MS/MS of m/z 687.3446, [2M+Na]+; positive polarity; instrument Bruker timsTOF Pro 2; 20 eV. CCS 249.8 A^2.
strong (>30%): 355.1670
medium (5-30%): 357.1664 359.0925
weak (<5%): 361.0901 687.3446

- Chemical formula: C15H28N2O4S
- Give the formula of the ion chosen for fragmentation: C30H56N4NaO8S2+
